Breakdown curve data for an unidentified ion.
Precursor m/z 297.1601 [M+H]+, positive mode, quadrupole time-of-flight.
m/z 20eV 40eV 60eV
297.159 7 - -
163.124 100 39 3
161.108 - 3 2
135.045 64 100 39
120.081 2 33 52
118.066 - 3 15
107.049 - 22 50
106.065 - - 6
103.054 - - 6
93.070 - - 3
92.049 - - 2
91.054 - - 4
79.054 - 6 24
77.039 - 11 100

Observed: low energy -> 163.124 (C10H15N2+) base peak; high energy -> 77.039 (C6H5+) base peak.
Determine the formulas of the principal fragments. 163.124 C10H15N2+; 135.045 C8H7O2+; 120.081 C8H10N+; 118.066 C8H8N+; 107.049 C7H7O+; 79.054 C6H7+; 77.039 C6H5+. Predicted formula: C18H20N2O2. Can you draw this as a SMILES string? Cc1ccc(O)c(C(=O)N2CCN(c3ccccc3)CC2)c1.
